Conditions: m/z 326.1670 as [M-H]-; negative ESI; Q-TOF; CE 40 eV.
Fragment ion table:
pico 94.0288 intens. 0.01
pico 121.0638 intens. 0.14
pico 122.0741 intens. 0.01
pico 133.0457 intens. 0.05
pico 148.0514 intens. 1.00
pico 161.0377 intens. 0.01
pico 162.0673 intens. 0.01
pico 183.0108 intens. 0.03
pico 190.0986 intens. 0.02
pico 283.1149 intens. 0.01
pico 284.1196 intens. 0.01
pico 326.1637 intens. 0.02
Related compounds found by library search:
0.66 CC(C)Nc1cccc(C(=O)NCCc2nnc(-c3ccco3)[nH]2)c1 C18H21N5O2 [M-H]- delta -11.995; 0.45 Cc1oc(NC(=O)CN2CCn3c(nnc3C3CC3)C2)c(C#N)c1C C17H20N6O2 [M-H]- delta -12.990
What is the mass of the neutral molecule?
327.1747
Formula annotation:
C19H22FN3O
The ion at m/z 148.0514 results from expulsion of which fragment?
C12H15F
Does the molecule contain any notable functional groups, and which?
amide; benzene ring; pyrazole; aryl fluoride
Which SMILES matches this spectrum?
CC(C)n1ncc(NC(=O)C2CCc3cc(F)ccc32)c1C1CC1
